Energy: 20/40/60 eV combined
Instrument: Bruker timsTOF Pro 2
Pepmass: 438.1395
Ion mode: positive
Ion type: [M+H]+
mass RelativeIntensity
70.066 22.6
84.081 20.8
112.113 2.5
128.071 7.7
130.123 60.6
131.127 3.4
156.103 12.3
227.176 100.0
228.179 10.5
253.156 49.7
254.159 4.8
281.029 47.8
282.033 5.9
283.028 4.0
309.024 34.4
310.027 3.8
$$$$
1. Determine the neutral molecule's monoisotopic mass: 437.1314
2. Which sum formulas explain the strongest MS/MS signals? 309.024 C13H14BrN2O2+; 281.029 C12H14BrN2O+; 253.156 C13H21N2O3+; 227.176 C12H23N2O2+; 130.123 C7H16NO+
3. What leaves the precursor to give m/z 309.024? C7H15NO
4. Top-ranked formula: C20H28BrN3O3
5. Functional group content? amide, urea, benzene ring, piperidine, pyrrolidine, aryl bromide
6. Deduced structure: CCOC1CCN(C(=O)C2CCCN2C(=O)NCc2cccc(Br)c2)CC1
